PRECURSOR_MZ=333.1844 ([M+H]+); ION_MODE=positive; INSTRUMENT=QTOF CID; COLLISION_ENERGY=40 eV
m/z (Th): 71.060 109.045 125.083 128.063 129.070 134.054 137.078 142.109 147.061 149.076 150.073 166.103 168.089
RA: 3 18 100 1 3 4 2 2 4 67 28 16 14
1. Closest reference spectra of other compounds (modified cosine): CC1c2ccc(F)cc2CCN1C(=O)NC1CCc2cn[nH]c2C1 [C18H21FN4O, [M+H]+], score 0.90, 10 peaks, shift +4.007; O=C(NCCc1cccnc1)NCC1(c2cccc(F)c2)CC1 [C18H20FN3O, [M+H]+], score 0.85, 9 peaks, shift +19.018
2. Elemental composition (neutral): C16H21FN6O
3. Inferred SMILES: O=C(NCc1nnc(N(C)C)[nH]1)N1CCc2cc(F)ccc2C1C
